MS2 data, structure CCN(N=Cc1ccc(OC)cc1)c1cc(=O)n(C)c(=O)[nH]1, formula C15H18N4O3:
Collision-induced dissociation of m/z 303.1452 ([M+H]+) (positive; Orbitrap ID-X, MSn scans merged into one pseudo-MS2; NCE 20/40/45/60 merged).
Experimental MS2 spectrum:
- 55.018:0.03
- 56.013:0.04
- 58.029:0.08
- 68.013:0.07
- 77.038:0.03 (C6H5+)
- 91.042:0.09 (C6H5N+)
- 92.026:0.03 (C6H4O+)
- 95.049:0.04 (C6H7O+)
- 96.044:0.04
- 119.036:0.04 (C7H5NO+)
- 121.065:0.03
- 123.019:0.03 (C5H3N2O2+)
- 134.060:0.17 (C8H8NO+)
- 135.055:0.02
- 135.068:0.06 (C8H9NO+)
- 136.076:0.03 (C8H10NO+)
- 154.061:0.58 (C6H8N3O2+)
- 168.077:0.04 (C7H10N3O2+)
- 170.092:0.12 (C7H12N3O2+)
- 303.145:1.00 (C15H19N4O3+)
